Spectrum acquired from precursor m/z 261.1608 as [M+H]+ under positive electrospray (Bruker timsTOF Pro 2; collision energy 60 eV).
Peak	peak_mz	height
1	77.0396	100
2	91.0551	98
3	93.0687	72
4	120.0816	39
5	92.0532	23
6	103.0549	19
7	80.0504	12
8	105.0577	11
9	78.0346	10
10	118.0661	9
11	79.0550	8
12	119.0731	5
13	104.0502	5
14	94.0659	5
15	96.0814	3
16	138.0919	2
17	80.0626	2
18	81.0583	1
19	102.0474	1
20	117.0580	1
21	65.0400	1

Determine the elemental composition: C15H20N2O2
Candidate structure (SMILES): CC(C)c1ccc(C(=O)N2CCC23CCOC3)nc1
Compound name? 1-[5-(propan-2-yl)pyridine-2-carbonyl]-6-oxa-1-azaspiro[3.4]octane
